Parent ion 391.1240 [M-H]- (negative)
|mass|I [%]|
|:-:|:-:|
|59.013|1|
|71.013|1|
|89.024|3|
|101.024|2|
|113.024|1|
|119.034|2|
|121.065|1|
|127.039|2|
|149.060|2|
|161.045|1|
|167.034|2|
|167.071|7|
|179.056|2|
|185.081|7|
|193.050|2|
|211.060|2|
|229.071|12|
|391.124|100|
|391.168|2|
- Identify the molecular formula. C16H24O11
- Name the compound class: Lipids and lipid-like molecules / Prenol lipids
- Where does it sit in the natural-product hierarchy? Terpenoids / Monoterpenoids / Iridoids monoterpenoids
- What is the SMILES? CC1(O)CC(O)C2C(C(=O)O)=COC(OC3OC(CO)C(O)C(O)C3O)C21
- Which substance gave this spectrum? Shanzhiside
- Name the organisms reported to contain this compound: Gardenia jasminoides, Barleria lupulina and 5 more
- Instrument: Orbitrap ID-X
- Energy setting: 20% (normalized)
